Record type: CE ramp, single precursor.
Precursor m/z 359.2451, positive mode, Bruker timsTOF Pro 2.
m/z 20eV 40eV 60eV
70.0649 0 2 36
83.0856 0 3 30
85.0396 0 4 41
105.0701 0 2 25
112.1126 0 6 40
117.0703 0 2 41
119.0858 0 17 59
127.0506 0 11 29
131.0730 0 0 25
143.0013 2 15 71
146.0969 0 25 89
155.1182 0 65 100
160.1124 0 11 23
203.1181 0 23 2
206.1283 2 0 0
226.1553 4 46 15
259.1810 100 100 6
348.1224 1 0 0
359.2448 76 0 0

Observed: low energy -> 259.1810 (C16H23N2O+) base peak; high energy -> 155.1182 (C8H15N2O+) base peak.
ADDUCT	[M+H]+
FORMULA	C20H30N4O2
NAME	N1-[3,3-dimethyl-1-(1,2,3,4-tetrahydroisoquinolin-2-yl)butan-2-yl]azetidine-1,3-dicarboxamide
SMILES	CC(C)(C)C(CN1CCc2ccccc2C1)NC(=O)N1CC(C(N)=O)C1
